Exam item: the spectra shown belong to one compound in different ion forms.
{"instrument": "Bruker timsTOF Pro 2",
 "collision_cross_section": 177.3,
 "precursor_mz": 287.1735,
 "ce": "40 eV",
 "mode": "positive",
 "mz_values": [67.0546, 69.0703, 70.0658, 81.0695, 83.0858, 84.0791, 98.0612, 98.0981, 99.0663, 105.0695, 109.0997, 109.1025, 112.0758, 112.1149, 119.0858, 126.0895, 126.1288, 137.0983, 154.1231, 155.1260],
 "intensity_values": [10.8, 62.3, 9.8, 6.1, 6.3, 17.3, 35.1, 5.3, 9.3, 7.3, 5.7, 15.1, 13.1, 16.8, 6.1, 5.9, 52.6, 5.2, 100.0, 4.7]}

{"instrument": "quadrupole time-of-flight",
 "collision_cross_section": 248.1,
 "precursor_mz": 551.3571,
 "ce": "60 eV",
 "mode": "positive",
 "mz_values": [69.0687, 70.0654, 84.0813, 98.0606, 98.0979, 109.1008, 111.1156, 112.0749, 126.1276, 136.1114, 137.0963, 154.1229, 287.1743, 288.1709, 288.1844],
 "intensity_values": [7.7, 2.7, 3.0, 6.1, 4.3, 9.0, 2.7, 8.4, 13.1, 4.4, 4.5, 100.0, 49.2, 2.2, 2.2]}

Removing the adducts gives 264.1843 from 287.1735 as [M+Na]+; 264.1839 from 551.3571 as [2M+Na]+.
Q: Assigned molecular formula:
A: C15H24N2O2
Q: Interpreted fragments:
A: from the [M+Na]+ precursor, 154.1231 C9H16NO+, 126.1288 C8H16N+, 112.1149 C7H14N+, 98.0612 C5H8NO+, 69.0703 C5H9+
Q: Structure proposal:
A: c1c(C(=O)N2CCCCCC2CC)noc1C(C)C
